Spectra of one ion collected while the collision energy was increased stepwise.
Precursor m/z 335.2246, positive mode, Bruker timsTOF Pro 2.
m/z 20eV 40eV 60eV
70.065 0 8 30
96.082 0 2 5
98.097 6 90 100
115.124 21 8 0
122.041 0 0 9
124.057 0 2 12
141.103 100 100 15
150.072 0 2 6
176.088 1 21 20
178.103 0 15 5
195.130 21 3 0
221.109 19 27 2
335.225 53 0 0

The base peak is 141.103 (C7H13N2O+) when the collision energy is low and 98.097 (C6H12N+) when it is high.
{"adduct": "[M+H]+", "fragments": "221.109 C12H14FN2O+, 195.130 C11H16FN2+, 178.103 C11H13FN+, 176.088 C11H11FN+, 141.103 C7H13N2O+, 124.057 C7H7FN+, 115.124 C6H15N2+, 98.097 C6H12N+", "formula": "C18H27FN4O", "smiles": "CN1CCCC(NC(=O)NCC2CCN(c3ccc(F)cc3)C2)C1"}
